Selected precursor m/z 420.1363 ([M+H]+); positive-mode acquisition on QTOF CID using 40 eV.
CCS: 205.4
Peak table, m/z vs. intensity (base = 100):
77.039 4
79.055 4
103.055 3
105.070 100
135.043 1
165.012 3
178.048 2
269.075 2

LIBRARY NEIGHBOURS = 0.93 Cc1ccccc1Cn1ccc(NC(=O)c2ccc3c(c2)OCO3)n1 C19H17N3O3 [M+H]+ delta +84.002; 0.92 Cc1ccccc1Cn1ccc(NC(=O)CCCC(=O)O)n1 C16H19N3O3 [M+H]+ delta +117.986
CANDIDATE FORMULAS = C17H22N7O2PS (-0.7 ppm), C21H20F3N3OS (+2.6 ppm), C22H24Cl2FN3 (-9.8 ppm); 188 CHNOPSFCl formulas within 10 ppm
FORMULA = C21H20F3N3OS
FRAGMENTS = 105.070 C8H9+; 79.055 C6H7+; 77.039 C6H5+
DIAGNOSTIC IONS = 77.039 = phenyl
SMILES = Cc1ccc(Cn2nc(C)c3cc(C(=O)N4CC=C(C(F)(F)F)CC4)sc32)cc1
